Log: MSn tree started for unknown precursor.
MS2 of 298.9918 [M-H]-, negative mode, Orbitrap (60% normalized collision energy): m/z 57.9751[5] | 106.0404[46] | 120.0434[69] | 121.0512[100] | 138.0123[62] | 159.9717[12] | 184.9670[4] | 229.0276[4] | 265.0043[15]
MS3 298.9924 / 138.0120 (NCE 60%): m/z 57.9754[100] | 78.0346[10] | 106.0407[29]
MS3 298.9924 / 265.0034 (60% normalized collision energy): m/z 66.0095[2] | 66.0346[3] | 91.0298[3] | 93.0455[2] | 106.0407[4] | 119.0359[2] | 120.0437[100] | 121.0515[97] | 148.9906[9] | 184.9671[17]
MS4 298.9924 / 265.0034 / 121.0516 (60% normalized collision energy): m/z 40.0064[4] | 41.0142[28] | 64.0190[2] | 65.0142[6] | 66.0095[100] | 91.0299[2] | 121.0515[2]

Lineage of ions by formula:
C11H9Cl2N4S-, minus C4H4ClN3S gives C7H5ClN-
C11H9Cl2N4S-, minus H2S gives C11H7Cl2N4-, minus C6H2Cl2 gives C5H5N4-
Which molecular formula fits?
C11H10Cl2N4S
Propose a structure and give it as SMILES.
Cc1cc2n(n1)SC(Nc1cc(Cl)ccc1Cl)N2
